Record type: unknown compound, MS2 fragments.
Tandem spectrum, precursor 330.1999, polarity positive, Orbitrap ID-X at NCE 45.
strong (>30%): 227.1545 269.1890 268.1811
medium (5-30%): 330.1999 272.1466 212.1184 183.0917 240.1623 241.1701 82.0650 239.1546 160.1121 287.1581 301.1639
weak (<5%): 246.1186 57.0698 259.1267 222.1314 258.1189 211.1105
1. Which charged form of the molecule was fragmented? [M+H]+
2. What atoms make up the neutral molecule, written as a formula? C19H27N3S
3. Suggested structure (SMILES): CC(C)(C)c1ccc(C2=NC3(CCNCC3)N=C2SCC)cc1
